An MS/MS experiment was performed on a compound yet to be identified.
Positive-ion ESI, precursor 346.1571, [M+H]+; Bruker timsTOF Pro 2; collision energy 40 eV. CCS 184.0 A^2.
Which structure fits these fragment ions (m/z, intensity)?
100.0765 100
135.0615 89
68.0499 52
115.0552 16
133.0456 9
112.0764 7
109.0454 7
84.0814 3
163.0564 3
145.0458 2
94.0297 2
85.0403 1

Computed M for [M+H]+: 346.1571 - 1.0073 = 345.1498
59 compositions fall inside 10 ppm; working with C18H20FN3O3 (+2.8 ppm; RDBE 10).
The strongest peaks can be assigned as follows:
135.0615 C9H8F+, loss of C9H13N3O3
133.0456 C9H6F+, loss of C9H15N3O3
112.0764 C6H10NO+, loss of C12H11FN2O2
109.0454 C7H6F+, loss of C11H15N3O3; fluorobenzyl
100.0765 C5H10NO+, loss of C13H11FN2O2
84.0814 C5H10N+, loss of C13H11FN2O3
68.0499 C4H6N+, loss of C14H15FN2O3
The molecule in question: 4-(3-fluorophenyl)-1-[(2R,4R)-4-methoxy-2-(3-methyl-1,2,4-oxadiazol-5-yl)pyrrolidin-1-yl]but-3-en-1-one (C18H20FN3O3), SMILES COC1CC(c2nc(C)no2)N(C(=O)CC=Cc2cccc(F)c2)C1.
